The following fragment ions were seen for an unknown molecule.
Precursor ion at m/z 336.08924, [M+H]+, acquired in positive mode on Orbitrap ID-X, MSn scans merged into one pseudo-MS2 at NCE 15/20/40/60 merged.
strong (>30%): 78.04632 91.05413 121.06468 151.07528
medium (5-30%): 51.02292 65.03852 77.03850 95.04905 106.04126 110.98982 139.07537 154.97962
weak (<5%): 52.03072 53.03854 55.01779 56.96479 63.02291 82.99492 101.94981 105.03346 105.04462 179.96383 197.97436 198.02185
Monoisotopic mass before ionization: 335.0827. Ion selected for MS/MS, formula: C16H18NO5S+. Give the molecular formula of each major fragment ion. 154.97962 C6H3O3S+; 151.07528 C9H11O2+; 121.06468 C8H9O+; 91.05413 C7H7+; 78.04632 C6H6+. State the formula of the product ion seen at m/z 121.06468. C8H9O+. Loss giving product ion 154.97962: C10H15NO2. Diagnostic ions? 121.06468 = methoxybenzyl, 91.05413 = benzyl/tropylium, 77.03850 = phenyl. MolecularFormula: C16H17NO5S. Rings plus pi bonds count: 9. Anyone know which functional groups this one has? carboxylic acid, amide, methoxy, benzene ring, thiophene. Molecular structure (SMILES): s1c(C(=O)O)ccc1C(=O)N(C)Cc1ccc(OC)cc1OC.
